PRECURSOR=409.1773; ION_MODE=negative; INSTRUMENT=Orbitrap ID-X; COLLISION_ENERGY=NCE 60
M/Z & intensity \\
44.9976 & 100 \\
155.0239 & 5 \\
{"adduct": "[M+HCOO]-", "formula": "C22H24N2O3", "smiles": "COc1ccc2oc(-c3ccc(CNC(=O)C4CCCCC4)cc3)nc2c1", "name": "N-[4-(5-methoxy-1,3-benzoxazol-2-yl)benzyl]cyclohexanecarboxamide"}
